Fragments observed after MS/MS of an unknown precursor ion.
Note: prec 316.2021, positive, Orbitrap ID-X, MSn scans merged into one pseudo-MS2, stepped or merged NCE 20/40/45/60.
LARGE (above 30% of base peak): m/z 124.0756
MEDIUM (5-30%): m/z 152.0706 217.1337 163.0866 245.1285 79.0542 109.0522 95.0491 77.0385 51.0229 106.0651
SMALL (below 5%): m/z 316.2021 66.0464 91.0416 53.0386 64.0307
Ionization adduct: [M+H]+
Give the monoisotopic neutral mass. 315.1947
Major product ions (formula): 217.1337 C13H17N2O+, 152.0706 C8H10NO2+, 124.0756 C7H10NO+
Note: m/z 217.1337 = C13H17N2O+
Suggest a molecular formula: C18H25N3O2
How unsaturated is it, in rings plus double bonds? 8
What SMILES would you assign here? CCc1ccnc(C(=O)N2CCC(C(=O)N3CCCC3)CC2)c1
